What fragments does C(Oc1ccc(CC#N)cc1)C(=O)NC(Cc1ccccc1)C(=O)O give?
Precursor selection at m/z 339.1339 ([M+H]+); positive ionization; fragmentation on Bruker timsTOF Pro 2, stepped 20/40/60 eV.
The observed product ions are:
89.039(223) [C7H5+],91.054(254) [C7H7+],105.070(174) [C8H9+],116.050(678) [C8H6N+],117.059(202) [C8H7N+],118.066(169) [C8H8N+],120.081(261) [C8H10N+],130.065(108) [C9H8N+],132.081(519) [C9H10N+],146.061(414) [C9H8NO+],265.134(204) [C17H17N2O+],293.129(999) [C18H17N2O2+]
CCS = 179.4
